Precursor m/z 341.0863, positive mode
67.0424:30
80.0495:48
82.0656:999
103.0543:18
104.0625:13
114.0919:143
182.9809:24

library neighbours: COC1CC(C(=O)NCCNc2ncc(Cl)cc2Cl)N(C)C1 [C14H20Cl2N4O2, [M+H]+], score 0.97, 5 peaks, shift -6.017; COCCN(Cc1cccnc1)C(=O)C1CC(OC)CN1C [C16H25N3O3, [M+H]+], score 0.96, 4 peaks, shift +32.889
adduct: [M+H]+
formula: C15H21BrN2O2
rdbe: 6
groups: amide, methoxy, tertiary amine, benzene ring, pyrrolidine, aryl bromide
smiles: COC1CC(C(=O)NCc2cccc(C)c2Br)N(C)C1
instrument: Bruker timsTOF Pro 2
collision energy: 60 eV
ccs: 168.3
